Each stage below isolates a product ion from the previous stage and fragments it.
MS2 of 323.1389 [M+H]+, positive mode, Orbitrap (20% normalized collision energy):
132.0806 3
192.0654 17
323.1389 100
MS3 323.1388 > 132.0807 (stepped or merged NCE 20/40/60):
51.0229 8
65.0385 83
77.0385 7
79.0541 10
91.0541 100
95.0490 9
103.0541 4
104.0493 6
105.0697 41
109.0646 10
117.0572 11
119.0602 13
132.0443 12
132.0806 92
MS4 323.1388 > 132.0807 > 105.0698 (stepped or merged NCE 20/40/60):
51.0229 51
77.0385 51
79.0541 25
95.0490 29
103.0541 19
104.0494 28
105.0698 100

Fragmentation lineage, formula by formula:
C19H19N2O3+ -(C10H9NO3)-> C9H10N+ -(CHN)-> C8H9+
formula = C19H18N2O3
smiles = COc1ccc2c(c1OC)C(=O)N1N=C(c3ccc(C)cc3)CC21
